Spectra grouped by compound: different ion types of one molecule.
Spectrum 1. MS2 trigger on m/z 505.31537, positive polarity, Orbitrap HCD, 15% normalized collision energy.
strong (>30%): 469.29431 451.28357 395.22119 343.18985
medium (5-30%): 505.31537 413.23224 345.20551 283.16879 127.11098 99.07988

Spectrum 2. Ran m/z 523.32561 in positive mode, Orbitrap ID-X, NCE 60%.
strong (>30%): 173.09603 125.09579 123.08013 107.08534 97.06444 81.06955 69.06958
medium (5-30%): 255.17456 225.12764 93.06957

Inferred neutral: 522.3187 from 505.31537 as [M+H-H2O]+, 522.3183 from 523.32561 as [M+H]+
Elemental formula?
C29H46O8
Which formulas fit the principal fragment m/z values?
from the [M+H]+ precursor, 173.09603 C12H13O+; 107.08534 C8H11+; 97.06444 C6H9O+; 81.06955 C6H9+; 69.06958 C5H9+
Molecule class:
Steroids and steroid derivatives
SMILES:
CC(=O)OC1CC2C(=O)C=C3C(CCC4(C)C(C(C)(O)C(O)CCC(C)(C)O)CCC34O)C2(C)CC1O
Name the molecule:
3-O-Acetyl-20-hydroxyecdysone
